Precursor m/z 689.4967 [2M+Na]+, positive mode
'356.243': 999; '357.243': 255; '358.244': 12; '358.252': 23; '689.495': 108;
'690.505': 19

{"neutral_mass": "333.2529", "formula": "C18H31N5O", "instrument": "Bruker timsTOF Pro 2", "collision_energy": "20 eV", "ccs": "263.1"}
